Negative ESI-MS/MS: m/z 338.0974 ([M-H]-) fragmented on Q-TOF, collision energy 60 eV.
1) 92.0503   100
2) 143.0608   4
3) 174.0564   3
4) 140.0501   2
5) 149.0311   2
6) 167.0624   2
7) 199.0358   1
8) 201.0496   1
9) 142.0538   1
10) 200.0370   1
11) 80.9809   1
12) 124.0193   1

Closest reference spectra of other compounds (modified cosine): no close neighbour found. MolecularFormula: C18H17N3O2S. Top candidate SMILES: O=C(CS(=O)Cc1ccc(-n2cccn2)cc1)Nc1ccccc1.
